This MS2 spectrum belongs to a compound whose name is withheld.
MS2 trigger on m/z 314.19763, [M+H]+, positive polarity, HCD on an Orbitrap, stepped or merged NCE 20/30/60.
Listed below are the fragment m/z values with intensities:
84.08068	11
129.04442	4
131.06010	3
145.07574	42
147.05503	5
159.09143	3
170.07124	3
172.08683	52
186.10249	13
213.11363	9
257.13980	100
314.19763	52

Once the [M+H]+ adduct is accounted for, M = 314.19763 - 1.0073 = 313.1904 Da.
5 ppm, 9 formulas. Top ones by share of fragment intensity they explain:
C17H23N5O +0.3 ppm, 56%
C9H25ClFN9 -0.6 ppm, 45%
C9H27N7O3S +2.4 ppm, 10%
C14H24FN5O2 -3.4 ppm, 49%
Taking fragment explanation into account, C17H23N5O ranks highest (+0.3 ppm; RDBE 9).
Annotated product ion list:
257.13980 C14H17N4O+, loss of C3H7N
213.11363 C12H13N4+, loss of C5H11NO
186.10249 C11H12N3+, loss of C6H12N2O
172.08683 C10H10N3+, loss of C7H14N2O
170.07124 C10H8N3+, loss of C7H16N2O
129.04442 C8H5N2+, loss of C9H19N3O
84.08068 C5H10N+, loss of C12H14N4O
Interpreted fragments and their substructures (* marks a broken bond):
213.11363 *c1nc2ccccc2nc1N1CCN(*)CC1
129.04442 *c1nc2ccccc2nc1*
84.08068 *CCN(C)CC*
All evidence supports C17H23N5O with the connectivity CN1CCN(c2nc3ccccc3nc2N2CCOCC2)CC1.
